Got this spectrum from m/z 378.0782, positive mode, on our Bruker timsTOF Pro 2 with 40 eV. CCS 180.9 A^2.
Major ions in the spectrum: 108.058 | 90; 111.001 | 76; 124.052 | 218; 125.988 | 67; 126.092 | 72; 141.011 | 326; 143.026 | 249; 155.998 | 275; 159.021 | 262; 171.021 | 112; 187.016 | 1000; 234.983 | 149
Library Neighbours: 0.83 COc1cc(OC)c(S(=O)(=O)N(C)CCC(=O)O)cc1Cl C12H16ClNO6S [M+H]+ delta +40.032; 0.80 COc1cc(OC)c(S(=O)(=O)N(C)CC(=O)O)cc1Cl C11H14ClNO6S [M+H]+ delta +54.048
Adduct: [M+H]+
Neutral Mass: 377.0700
Formula: C15H20ClNO6S
Smiles: COc1cc(OC)c(S(=O)(=O)N2CCCC(CC(=O)O)C2)cc1Cl
Name: 2-[1-(5-chloro-2,4-dimethoxybenzenesulfonyl)piperidin-3-yl]acetic acid
